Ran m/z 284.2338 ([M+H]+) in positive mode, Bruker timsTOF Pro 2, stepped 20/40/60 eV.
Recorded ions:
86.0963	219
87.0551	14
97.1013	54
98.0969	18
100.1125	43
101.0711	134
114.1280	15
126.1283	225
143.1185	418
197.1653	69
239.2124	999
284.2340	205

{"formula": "C15H29N3O2", "smiles": "CCCCN(CC(N)=O)CC(=O)NC1CCC(C)CC1"}
